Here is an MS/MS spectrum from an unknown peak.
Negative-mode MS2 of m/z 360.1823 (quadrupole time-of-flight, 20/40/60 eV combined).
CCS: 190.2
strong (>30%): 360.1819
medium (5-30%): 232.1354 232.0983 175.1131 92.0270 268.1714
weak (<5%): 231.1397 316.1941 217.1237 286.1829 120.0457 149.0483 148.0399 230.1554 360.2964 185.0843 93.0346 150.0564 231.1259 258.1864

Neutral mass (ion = [M-H]-): 360.1823 + 1.0073 = 361.1896 Da.
The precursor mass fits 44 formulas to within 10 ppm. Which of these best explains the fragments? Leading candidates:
C11H29FN5O5P +1.5 ppm, 90%
C20H27NO5 +1.8 ppm, 94%
C10H25F2N7O5 +2.9 ppm, 89%
C11H26F3N7OS +6.7 ppm, 87%
The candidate C20H27NO5 wins on explained fragment intensity; error +1.8 ppm, RDBE 8.
Here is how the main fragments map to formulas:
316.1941 C19H26NO3-, loss of carbon dioxide (CO2)
268.1714 C18H22NO-, loss of C2H4O4
232.1354 C14H18NO2-, loss of C6H8O3
232.0983 C13H14NO3-, loss of C7H12O2
217.1237 C14H17O2-, loss of C6H9NO3
175.1131 C12H15O-, loss of C8H11NO4
92.0270 C6H4O-, loss of C14H22NO4
Annotation: O=C(O)CN(C(=O)c1cccc(OC2CCCCC2)c1)C1CCOCC1, C20H27NO5
